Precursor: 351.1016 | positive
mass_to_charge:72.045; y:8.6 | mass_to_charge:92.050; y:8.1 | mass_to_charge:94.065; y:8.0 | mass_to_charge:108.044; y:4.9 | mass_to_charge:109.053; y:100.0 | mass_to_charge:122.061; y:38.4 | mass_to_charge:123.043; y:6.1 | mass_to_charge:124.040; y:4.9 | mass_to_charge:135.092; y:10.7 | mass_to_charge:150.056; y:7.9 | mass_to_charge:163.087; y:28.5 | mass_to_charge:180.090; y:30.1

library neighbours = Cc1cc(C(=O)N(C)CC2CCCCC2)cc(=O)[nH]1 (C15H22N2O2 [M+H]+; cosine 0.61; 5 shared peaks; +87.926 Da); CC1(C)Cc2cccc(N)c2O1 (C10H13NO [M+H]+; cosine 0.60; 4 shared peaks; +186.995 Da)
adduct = [M+H]+
formula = C16H18N2O5S
precursor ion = C16H19N2O5S+
smiles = CNC(=O)COc1cccc(NS(=O)(=O)c2cc(C)ccc2O)c1
instrument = Bruker timsTOF Pro 2
collision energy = 40 eV
ccs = 175.6
